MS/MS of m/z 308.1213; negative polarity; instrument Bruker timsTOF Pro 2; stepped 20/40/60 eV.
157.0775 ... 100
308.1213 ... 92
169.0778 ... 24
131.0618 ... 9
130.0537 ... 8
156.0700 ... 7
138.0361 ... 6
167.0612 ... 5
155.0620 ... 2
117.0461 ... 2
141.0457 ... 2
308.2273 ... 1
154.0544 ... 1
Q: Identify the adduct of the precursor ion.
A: [M-H]-
Q: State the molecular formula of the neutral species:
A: C18H16FN3O
Q: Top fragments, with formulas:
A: 167.0612 C11H7N2-, 157.0775 C10H9N2-, 138.0361 C7H5FNO-, 131.0618 C8H7N2-, 130.0537 C8H6N2-
Q: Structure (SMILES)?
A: O=C(c1cccc(F)c1)N1CCCC1c1nc2ccccc2[nH]1
Q: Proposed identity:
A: 2-[1-(3-fluorobenzoyl)pyrrolidin-2-yl]-1H-1,3-benzodiazole
